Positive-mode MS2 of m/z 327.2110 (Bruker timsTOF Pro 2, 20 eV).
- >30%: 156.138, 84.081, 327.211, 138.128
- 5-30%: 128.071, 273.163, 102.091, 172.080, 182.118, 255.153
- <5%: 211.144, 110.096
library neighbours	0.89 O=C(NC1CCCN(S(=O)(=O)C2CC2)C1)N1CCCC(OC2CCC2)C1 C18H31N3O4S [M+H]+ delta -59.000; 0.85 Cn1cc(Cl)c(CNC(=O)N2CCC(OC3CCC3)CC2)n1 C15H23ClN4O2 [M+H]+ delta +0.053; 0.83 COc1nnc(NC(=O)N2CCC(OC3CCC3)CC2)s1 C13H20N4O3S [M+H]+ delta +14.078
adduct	[M+H]+
neutral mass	326.2028
candidate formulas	C17H30N2O2S (+2.8 ppm), C16H32ClFO3 (+4.1 ppm), C14H28F2N2O4 (+6.2 ppm), C12H28F2N6S (-8.3 ppm), C14H26N6O3 (-8.9 ppm); 24 CHNOPSFCl formulas within 10 ppm
formula	C17H30N2O2S
smiles	CCSC1CCC(NC(=O)N2CCC(OCC3CC3)CC2)C1
